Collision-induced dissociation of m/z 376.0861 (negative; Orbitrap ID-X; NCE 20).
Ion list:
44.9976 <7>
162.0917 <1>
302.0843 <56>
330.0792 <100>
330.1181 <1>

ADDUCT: [M+HCOO]-
NEUTRAL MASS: 331.0878
CANDIDATE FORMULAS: C8H19FN5O4PS (-0.1 ppm), C17H17NO4S (+0.2 ppm), C10H17N7O2S2 (-1.9 ppm), C18H10FN5O (+2.9 ppm); 34 CHNOPSFCl formulas within 5 ppm
FORMULA: C17H17NO4S
FRAGMENTS: 330.0792 C17H16NO4S-; 302.0843 C16H16NO3S-; 44.9976 CHO2-
GROUPS: ester, amide, ketone, benzene ring, thiophene
SMILES: CCC(=O)Nc1cc(C(=O)OCC(=O)c2cccs2)ccc1C
